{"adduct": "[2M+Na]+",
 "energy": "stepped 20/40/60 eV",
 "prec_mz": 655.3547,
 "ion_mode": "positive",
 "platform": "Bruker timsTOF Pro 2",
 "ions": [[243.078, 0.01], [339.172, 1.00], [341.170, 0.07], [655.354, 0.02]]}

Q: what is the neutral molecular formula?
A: C15H28N2O3S
